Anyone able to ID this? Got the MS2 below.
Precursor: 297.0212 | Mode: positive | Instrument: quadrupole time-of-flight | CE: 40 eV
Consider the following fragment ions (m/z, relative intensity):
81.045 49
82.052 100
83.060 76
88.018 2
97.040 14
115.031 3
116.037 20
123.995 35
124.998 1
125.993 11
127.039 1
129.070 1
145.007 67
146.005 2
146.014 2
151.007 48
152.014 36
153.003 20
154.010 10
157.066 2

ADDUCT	[M+H]+
FORMULA	C11H9ClN4O2S
SMILES	c1(C#N)ccc(Cl)cc1NS(=O)(=O)c1cnn(C)c1
